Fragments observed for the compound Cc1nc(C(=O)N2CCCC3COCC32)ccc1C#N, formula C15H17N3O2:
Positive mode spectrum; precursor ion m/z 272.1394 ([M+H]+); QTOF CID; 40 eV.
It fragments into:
145.040	9	C8H5N2O+
135.056	2	C7H7N2O+
117.045	100	C7H5N2+
110.096	8	C7H12N+
91.054	3	C7H7+
90.034	12	C6H4N+
81.070	2	C6H9+
77.039	3	C6H5+
